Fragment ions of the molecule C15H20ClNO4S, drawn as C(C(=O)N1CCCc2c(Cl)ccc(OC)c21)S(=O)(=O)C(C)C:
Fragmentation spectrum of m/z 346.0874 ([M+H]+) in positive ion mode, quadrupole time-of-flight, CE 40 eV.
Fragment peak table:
abundant (above 30% of base peak): m/z 170.037 / 198.068 / 224.047
less abundant (5-30%): m/z 163.099 / 182.037 / 183.044 / 196.052 / 197.060 / 199.066 / 207.044 / 208.052 / 209.037 / 239.071 / 244.019
Collision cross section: 173.0
